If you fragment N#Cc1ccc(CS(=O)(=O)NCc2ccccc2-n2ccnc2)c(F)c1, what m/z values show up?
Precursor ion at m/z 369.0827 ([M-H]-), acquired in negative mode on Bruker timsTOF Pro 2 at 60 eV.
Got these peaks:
134.041:100[C8H5FN-] 92.051:32 141.046:31[C9H5N2-] 115.031:28 141.051:12 120.025:12[C7H3FN-] 100.021:8 114.037:7 141.042:7 174.998:6 143.064:6 67.030:5[C3H3N2-]
CCS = 187.3
